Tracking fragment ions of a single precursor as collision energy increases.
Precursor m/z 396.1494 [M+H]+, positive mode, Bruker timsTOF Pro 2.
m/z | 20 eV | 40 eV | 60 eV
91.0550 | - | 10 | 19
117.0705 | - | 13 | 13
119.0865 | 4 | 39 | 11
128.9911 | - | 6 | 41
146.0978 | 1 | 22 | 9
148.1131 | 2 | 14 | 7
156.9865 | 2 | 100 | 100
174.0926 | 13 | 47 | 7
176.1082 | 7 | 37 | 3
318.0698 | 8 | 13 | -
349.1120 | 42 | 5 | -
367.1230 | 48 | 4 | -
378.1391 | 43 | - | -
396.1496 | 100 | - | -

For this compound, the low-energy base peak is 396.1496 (C19H24ClFN3O3+) and the high-energy base peak is 156.9865 (C7H3ClFO+).
Question: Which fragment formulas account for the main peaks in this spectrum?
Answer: 378.1391 C19H22ClFN3O2+; 367.1230 C18H21ClFN2O3+; 349.1120 C18H19ClFN2O2+; 318.0698 C17H14ClFNO2+; 156.9865 C7H3ClFO+; 128.9911 C6H3ClF+
Question: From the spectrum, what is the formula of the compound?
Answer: C19H23ClFN3O3
Question: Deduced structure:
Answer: CNC(=O)C12CC(CNC(=O)c3cc(F)cc(Cl)c3)(C1)OC21CCNCC1
